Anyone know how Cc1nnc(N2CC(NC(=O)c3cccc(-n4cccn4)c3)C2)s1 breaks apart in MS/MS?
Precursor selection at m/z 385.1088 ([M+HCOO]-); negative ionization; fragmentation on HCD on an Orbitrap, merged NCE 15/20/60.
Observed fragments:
41.9980:42 44.9977:38 57.9752:147 67.0297:118 99.0018:67 114.0128:46 116.0503:82 140.0285:22 143.0612:199 158.0609:29 185.0719:32 212.0829:70 339.1032:999
